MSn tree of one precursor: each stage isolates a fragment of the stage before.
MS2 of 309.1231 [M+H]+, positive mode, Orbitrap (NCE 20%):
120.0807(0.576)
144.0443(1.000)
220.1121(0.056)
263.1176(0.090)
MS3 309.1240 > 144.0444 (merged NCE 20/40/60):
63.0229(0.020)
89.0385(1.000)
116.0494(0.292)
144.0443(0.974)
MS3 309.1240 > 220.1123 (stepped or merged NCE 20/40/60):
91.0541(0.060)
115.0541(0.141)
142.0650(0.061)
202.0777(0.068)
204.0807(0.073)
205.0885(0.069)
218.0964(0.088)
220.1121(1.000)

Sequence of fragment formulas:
C18H17N2O3+ -(C9H11NO2)-> C9H6NO+
Formula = C18H16N2O3
Smiles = O=C(NC(Cc1ccccc1)C(=O)O)c1cc2ccccc2[nH]1
